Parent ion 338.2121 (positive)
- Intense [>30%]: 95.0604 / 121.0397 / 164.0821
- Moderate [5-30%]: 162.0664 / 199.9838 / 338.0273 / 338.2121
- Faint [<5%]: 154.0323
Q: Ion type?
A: [M+H]+
Q: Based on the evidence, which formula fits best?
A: C22H27NO2
Q: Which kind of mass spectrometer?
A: Orbitrap ID-X
Q: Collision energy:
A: NCE 20
